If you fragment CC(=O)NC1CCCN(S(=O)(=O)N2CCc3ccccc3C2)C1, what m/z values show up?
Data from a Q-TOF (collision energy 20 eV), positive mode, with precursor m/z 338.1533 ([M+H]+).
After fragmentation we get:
strong (>30%): 134.097 163.054 205.065 338.154
medium (5-30%): 125.108 279.117 296.144
CCS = 172.2
